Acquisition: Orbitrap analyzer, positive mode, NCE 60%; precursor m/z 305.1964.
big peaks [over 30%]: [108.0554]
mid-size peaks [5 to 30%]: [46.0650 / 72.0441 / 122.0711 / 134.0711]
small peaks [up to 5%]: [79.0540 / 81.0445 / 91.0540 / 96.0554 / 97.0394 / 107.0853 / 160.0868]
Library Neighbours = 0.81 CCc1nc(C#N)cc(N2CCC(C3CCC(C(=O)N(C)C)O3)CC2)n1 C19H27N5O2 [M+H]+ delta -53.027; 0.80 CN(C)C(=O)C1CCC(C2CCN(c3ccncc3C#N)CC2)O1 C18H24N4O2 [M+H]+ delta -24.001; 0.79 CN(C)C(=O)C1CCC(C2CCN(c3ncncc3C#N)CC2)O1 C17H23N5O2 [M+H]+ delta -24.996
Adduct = [M+H]+
Candidate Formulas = C11H25ClN8 (+0.2 ppm), C11H24F4N4O (+1.6 ppm), C15H28O6 (+1.8 ppm), C16H24N4O2 (-2.6 ppm); 7 CHNOPSFCl formulas within 5 ppm
Formula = C16H24N4O2
Smiles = CN(C)C(=O)C1CCC(C2CCN(c3ncccn3)CC2)O1
